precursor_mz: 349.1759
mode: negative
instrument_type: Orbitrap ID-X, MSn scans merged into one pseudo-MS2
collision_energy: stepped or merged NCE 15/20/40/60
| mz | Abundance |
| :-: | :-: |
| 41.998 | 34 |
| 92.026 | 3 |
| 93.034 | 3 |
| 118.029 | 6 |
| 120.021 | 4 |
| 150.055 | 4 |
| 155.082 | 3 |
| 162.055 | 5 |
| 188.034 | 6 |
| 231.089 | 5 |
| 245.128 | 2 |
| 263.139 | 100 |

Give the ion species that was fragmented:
[M-H]-
What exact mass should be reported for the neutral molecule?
350.1842
Q: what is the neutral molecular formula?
C18H26N2O5
Identify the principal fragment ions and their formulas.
263.139 C14H19N2O3-, 188.034 C10H6NO3-, 162.055 C9H8NO2-, 118.029 C7H4NO-, 41.998 CNO-
Compound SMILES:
COC(=O)CCNC(=O)C(CC(C)C)NC(=O)c1ccc(OC)cc1
